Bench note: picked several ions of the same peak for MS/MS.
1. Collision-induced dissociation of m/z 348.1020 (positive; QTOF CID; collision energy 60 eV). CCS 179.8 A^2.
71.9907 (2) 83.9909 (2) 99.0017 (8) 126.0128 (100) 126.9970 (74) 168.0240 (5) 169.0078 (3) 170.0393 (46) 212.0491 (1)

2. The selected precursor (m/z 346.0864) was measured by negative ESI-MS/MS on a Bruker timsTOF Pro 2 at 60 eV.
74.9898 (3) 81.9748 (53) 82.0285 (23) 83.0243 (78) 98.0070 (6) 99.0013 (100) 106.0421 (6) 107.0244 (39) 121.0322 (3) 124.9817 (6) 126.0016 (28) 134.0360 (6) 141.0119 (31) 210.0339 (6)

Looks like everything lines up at 347.0947 from 348.1020 as [M+H]+; 347.0937 from 346.0864 as [M-H]- neutral.
Q: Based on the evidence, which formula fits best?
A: C16H17N3O4S
Q: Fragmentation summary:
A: from the [M+H]+ precursor, 170.0393 C6H8N3OS+; 168.0240 C6H6N3OS+; 126.9970 C4H3N2OS+; 126.0128 C4H4N3S+; 99.0017 C3H3N2S+
Q: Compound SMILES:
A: COc1ccc2c(c1)OCCN(C(=O)c1csc(NC(C)=O)n1)C2
